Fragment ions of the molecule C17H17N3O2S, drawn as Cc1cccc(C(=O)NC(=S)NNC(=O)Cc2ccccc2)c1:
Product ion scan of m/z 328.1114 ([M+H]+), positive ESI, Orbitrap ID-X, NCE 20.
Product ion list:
75.0010; 13 CH3N2S+
91.0541; 37 C7H7+
119.0490; 100 C8H7O+
150.0370; 6 C8H8NS+
151.0863; 26 C8H11N2O+
178.0320; 6 C9H8NOS+
192.0588; 13 C9H10N3S+
210.0694; 75 C9H12N3OS+
